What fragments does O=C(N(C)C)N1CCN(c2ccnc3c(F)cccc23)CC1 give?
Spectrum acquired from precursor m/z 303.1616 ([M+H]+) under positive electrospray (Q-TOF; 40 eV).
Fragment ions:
(141.103 100%) [C7H13N2O+]
(189.083 66%) [C11H10FN2+]
(72.045 60%) [C3H6NO+]
(161.064 36%)
(258.105 22%) [C14H13FN3O+]
(303.162 15%) [C16H20FN4O+]
(169.077 10%) [C11H9N2+]
(175.067 9%) [C10H8FN2+]
(148.056 7%) [C9H7FN+]
(174.060 7%) [C10H7FN2+]
(230.110 7%) [C13H13FN3+]
(163.068 6%) [C9H8FN2+]
(70.066 5%) [C4H8N+]
(140.119 4%) [C7H14N3+]
(189.047 4%)
(187.067 4%) [C11H8FN2+]
(188.075 3%) [C11H9FN2+]
(147.049 2%) [C9H6FN+]
(84.082 2%)
Collision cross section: 167.8
